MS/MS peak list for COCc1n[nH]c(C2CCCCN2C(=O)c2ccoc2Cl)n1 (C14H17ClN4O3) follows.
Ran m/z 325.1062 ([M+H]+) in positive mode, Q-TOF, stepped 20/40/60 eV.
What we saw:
| m/z | rel. int. | ion |
|---|---|---|
| 72.9843 | 8 | C3H2Cl+ |
| 84.0811 | 22 | C5H10N+ |
| 86.9636 | 11 |  |
| 128.0506 | 19 | C9H6N+ |
| 128.9748 | 100 | C5H2ClO2+ |
| 148.0874 | 16 | C8H10N3+ |
| 212.0477 | 12 | C10H11ClNO2+ |
| 257.1032 | 7 | C13H13N4O2+ |
| 293.0805 | 16 | C13H14ClN4O2+ |
| 325.1069 | 35 | C14H18ClN4O3+ |
Ion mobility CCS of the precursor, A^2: 171.2
